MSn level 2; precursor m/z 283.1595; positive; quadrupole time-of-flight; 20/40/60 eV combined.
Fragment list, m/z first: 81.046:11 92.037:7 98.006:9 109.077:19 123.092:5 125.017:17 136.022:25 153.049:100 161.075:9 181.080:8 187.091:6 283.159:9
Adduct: [M+H]+. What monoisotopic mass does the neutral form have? 282.1514. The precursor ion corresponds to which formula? C13H23N4OS+. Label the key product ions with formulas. 181.080 C9H13N2S+, 161.075 C6H13N2OS+, 153.049 C7H9N2S+, 136.022 C7H6NS+, 125.017 C5H5N2S+, 109.077 C6H9N2+, 98.006 C4H4NS+, 81.046 C4H5N2+. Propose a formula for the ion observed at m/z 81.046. C4H5N2+. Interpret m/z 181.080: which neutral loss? C4H10N2O. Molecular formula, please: C13H22N4OS. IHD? 5. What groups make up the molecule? amide, tertiary amine, thioether, pyrazole. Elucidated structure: CCn1cc(C2CSCCN2CC(=O)N(C)C)cn1.
